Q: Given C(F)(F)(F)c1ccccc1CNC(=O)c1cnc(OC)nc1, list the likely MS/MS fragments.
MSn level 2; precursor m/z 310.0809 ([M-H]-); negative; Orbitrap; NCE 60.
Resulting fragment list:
Ion m/z  Intensity  annotation
41.998  0.25  CNO-
52.019  0.03
68.995  0.13  CF3-
77.014  0.04  C4HN2-
79.029  0.06  C4H3N2-
94.016  0.25  C4H2N2O-
95.024  1.00  C4H3N2O-
109.040  0.24  C5H5N2O-
110.011  0.03
134.040  0.07  C8H5FN-
145.026  0.26  C7H4F3-
152.030  0.06  C8H4F2N-
153.029  0.03
160.019  0.03
180.026  0.06
226.040  0.03
